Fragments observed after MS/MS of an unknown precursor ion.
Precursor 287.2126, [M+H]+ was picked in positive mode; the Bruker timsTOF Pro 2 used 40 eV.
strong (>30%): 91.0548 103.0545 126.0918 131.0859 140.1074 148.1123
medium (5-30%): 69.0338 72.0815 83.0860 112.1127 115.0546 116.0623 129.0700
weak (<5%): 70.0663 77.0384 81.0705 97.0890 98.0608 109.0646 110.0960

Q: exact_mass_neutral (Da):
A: 286.2045
Q: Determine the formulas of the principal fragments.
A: 148.1123 C10H14N+, 140.1074 C8H14NO+, 131.0859 C10H11+, 103.0545 C8H7+, 91.0548 C7H7+
Q: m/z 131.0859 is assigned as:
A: C10H11+
Q: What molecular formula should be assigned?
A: C18H26N2O
Q: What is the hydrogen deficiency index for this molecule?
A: 7
Q: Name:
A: rac-(2R,3S)-2-ethyl-1-methyl-N-[(1-phenylcyclopropyl)methyl]pyrrolidine-3-carboxamide
Q: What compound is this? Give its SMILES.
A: CCC1C(C(=O)NCC2(c3ccccc3)CC2)CCN1C
